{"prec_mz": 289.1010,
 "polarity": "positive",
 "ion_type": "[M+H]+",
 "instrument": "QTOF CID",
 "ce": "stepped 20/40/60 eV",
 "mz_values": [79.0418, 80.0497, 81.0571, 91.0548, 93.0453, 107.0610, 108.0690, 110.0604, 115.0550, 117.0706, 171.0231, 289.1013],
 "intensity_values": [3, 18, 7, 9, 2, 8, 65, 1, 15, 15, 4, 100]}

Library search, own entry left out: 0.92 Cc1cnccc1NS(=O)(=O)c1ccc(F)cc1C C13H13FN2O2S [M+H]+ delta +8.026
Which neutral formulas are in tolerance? C15H16N2O2S (+1.6 ppm), C9H19Cl2FN4O (+6.0 ppm), C10H16F4N2OS (+6.2 ppm); 44 CHNOPSFCl formulas within 10 ppm
Formula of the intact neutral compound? C15H16N2O2S
Give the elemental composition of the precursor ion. C15H17N2O2S+
Diagnostic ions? 91.0548 = benzyl/tropylium
Give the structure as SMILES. c1(NS(=O)(=O)c2ccc3c(c2)CCC3)ccncc1C
